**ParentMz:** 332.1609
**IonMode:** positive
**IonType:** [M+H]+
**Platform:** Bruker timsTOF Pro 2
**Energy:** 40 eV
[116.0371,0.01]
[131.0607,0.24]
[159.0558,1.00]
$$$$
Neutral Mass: 331.1532
Formula: C17H21N3O4
Fragments: 159.0558 C9H7N2O+, 131.0607 C8H7N2+
Smiles: Cn1cnc2cc(C(=O)N(CCC(=O)O)CC3CCCO3)ccc21
